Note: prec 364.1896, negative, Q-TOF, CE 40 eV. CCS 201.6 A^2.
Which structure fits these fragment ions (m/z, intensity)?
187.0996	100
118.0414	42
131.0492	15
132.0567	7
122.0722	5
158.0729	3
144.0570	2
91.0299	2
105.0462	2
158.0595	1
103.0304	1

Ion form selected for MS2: [M-H]-. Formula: C19H23N7O. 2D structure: CCn1nc(NC(=O)N2CCN(c3ccc(C#N)cn3)CC2)cc1C1CC1. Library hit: 4-(5-cyanopyridin-2-yl)-N-(5-cyclopropyl-1-ethyl-1H-pyrazol-3-yl)piperazine-1-carboxamide.
